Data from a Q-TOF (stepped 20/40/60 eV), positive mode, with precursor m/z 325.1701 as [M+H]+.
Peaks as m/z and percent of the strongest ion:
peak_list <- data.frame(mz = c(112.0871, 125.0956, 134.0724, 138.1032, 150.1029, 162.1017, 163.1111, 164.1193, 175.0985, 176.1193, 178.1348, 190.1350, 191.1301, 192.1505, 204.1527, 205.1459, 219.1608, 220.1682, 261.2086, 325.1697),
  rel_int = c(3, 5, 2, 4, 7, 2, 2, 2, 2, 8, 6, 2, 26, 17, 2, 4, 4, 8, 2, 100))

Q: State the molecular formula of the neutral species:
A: C15H24N4O2S
Q: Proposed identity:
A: 5-[(3R,4R)-1-(cyclopropanesulfonyl)-4-cyclopropylpyrrolidin-3-yl]-3-(propan-2-yl)-1H-1,2,4-triazole
Q: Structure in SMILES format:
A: O=S(=O)(C1CC1)N1CC(c2nc(C(C)C)n[nH]2)C(C2CC2)C1
